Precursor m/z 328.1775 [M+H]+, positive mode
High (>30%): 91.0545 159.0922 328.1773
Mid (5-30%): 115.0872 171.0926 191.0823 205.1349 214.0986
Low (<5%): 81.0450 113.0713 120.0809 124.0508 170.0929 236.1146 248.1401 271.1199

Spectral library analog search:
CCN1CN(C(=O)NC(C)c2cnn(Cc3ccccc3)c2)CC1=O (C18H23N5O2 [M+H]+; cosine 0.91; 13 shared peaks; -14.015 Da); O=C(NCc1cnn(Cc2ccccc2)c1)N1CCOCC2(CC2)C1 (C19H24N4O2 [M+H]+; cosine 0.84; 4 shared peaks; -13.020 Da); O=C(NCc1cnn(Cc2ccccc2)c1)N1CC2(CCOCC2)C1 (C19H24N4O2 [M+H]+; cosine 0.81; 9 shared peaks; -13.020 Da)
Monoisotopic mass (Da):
327.1695
Candidate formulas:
C11H27Cl2N7 (-0.8 ppm), C17H21N5O2 (+2.1 ppm), C10H26FN7S2 (+8.3 ppm); 30 CHNOPSFCl formulas within 10 ppm
Formula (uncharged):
C17H21N5O2
Fragment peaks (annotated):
214.0986 C12H12N3O+; 171.0926 C11H11N2+; 159.0922 C10H11N2+; 115.0872 C5H11N2O+; 91.0545 C7H7+
Structural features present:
lactam; urea; benzene ring; imidazole
What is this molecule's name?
3-ethyl-N-({4-[(1H-imidazol-1-yl)methyl]phenyl}methyl)-4-oxoimidazolidine-1-carboxamide
Structure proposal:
CCN1CN(C(=O)NCc2ccc(Cn3ccnc3)cc2)CC1=O
MS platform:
Bruker timsTOF Pro 2
Collision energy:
20 eV
Collision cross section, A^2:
189.4
